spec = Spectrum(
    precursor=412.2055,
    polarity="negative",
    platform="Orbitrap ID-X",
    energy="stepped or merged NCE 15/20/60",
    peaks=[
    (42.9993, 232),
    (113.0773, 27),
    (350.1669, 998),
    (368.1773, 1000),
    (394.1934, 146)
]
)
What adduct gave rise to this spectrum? [M-H]-
Molecular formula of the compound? C21H28BN3O5
Can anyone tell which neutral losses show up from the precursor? H2O (water) to 394.1934
Compound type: Amino acids, peptides, and analogues
Connectivity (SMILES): CC(C)CC(NC(=O)C(NC(=O)c1cccc(-c2ccccc2)n1)C(C)O)B(O)O
Identify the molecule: Delanzomib
